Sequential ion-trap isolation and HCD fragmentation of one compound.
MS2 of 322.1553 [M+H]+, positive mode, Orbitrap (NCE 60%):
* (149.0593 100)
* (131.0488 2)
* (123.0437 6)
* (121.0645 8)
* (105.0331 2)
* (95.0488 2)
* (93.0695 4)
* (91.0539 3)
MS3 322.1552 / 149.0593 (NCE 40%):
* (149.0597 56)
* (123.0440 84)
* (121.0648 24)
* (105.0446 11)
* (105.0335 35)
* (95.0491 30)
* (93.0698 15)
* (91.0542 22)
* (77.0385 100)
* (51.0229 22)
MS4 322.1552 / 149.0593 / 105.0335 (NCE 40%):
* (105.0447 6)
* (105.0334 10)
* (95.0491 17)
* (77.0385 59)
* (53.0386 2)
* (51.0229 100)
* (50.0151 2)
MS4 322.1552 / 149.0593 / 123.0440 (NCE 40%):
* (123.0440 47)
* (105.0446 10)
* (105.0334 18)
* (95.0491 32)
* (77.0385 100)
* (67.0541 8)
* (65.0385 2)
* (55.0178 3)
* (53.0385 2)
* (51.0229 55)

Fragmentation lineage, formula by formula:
C19H20N3O2+, minus C10H11N3 gives C9H9O2+, minus C2H4O gives C7H5O+
C19H20N3O2+, minus C10H11N3 gives C9H9O2+, minus C2H2 gives C7H7O2+
FORMULA: C19H19N3O2
SMILES: c1ccc2c(c1)ncn2C1CN(Cc2ccc3c(c2)OCCO3)C1
